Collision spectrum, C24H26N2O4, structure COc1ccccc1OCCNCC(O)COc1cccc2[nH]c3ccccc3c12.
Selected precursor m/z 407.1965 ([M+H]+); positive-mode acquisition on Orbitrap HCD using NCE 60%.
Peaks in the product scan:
* 56.0494, 822 "C3H6N+"
* 82.0649, 105 "C5H8N+"
* 95.0490, 104 "C6H7O+"
* 100.0756, 999 "C5H10NO+"
* 183.0682, 97 "C12H9NO+"
* 184.0760, 125 "C12H10NO+"
* 194.0967, 473 "C14H12N+"
* 222.0921, 140 "C15H12NO+"
